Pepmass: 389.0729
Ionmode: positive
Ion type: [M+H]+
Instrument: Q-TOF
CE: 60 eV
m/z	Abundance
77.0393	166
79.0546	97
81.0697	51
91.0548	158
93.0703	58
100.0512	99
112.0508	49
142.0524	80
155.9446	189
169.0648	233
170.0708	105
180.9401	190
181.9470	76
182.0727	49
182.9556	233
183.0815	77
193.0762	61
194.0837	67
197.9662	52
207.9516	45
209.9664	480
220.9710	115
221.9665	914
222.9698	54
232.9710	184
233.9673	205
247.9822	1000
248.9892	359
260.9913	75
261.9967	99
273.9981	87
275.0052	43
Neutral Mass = 388.0647
Precursor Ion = C16H18BrN6O+
Fragments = 247.9822 C10H7BrN3+, 233.9673 C9H5BrN3+, 232.9710 C10H6BrN2+, 221.9665 C8H5BrN3+, 209.9664 C7H5BrN3+, 182.9556 C6H4BrN2+, 180.9401 C6H2BrN2+, 155.9446 C5H3BrN+
Formula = C16H17BrN6O
Rdbe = 11
Groups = aniline nitrogen; nitrile; pyridine; pyrrolidine; aryl bromide
Smiles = Cn1c(C2C(C3CC3)CCN2c2ncc(Br)cc2C#N)n[nH]c1=O
